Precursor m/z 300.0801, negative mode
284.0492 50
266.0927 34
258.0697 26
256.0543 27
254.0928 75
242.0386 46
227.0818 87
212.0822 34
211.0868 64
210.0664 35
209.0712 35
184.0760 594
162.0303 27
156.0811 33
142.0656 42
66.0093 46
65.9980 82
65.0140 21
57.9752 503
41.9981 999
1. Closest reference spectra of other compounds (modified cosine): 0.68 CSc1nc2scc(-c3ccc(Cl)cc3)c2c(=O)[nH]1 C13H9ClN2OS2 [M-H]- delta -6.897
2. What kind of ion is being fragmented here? [M-H]-
3. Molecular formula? C15H15N3O2S
4. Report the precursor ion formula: C15H14N3O2S-
5. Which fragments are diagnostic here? 41.9981 = cyanate
6. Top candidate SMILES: CSc1nc(=O)c2c([nH]1)NC(=O)CC2c1ccc(C)cc1
7. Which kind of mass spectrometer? Orbitrap ID-X
8. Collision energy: NCE 60
